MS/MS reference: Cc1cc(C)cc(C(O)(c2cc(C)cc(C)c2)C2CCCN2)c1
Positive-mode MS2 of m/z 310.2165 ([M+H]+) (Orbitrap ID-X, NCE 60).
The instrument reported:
158.096 100
171.104 86
186.128 29
119.085 22
143.086 15
208.125 14
170.097 13
145.089 12
